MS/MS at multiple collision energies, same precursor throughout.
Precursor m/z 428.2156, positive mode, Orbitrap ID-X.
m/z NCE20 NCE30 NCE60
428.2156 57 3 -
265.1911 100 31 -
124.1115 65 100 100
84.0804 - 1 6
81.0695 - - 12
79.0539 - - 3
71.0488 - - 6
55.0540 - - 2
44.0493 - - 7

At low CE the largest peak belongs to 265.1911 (C15H25N2O2+); by high CE, 124.1115 (C8H14N+) is largest.
Ion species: [M+H]+. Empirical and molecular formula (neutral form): C21H28F3N3O3. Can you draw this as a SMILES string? O=C(C1CCCO1)N1CCC(N2CCC(Oc3ccc(C(F)(F)F)cn3)CC2)CC1.
